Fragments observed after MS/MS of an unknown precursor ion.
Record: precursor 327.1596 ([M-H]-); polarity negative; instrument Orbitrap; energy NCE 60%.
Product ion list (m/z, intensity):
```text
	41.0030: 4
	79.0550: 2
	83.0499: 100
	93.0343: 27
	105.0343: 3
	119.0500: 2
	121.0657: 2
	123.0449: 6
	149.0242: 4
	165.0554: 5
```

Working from [M-H]-: M = 327.1596 + 1.0073 = 328.1669 Da.
The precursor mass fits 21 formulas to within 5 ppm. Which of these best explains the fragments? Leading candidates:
C18H26F2OS -1.1 ppm, 96%
C14H25N4O3P +1.4 ppm, 100%
C20H24O4 -1.8 ppm, 100%
C13H21FN6O3 +2.9 ppm, 100%
Parsimony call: C20H24O4 (-1.8 ppm, RDBE 9) beats C14H25N4O3P, which covers the fragments equally but needs more heteroatom kinds.
Main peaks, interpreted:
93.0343 C6H5O-, loss of C14H18O3
83.0499 C5H7O-, loss of C15H16O3
41.0030 C2HO-, loss of C18H22O3
Explained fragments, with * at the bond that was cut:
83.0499 *CCC(C*)OC
Result: 1,7-Bis(4-hydroxyphenyl)-5-methoxy-3-heptanone | C20H24O4 | COC(CCc1ccc(O)cc1)CC(=O)CCc1ccc(O)cc1
Record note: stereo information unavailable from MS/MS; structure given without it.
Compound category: Diarylheptanoids / Linear diarylheptanoids
